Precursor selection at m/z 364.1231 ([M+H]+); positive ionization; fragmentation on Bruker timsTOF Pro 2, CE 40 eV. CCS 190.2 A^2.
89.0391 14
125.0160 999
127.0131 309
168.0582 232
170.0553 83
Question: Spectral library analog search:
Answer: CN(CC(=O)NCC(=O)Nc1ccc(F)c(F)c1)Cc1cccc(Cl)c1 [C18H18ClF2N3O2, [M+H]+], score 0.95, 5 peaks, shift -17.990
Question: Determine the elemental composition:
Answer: C18H19ClFN3O2
Question: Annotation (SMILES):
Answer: CN(CC(=O)NCC(=O)Nc1ccc(F)cc1)Cc1ccccc1Cl
